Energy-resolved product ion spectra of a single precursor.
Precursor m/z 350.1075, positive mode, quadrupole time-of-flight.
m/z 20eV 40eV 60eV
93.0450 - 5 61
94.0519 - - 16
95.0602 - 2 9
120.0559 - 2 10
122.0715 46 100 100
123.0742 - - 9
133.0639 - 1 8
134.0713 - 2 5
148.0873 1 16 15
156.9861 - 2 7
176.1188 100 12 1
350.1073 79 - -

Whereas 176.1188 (C10H14N3+) is the most intense fragment under gentle conditions, 122.0715 (C6H8N3+) prevails under harsh ones.
{"adduct": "[M+H]+", "fragments": "176.1188 C10H14N3+, 148.0873 C8H10N3+, 122.0715 C6H8N3+, 93.0450 C5H5N2+", "formula": "C17H17ClFN3O2", "name": "4-chloro-2-fluoro-N-[2-(4-hydroxypiperidin-1-yl)pyridin-3-yl]benzamide", "smiles": "O=C(Nc1cccnc1N1CCC(O)CC1)c1ccc(Cl)cc1F"}
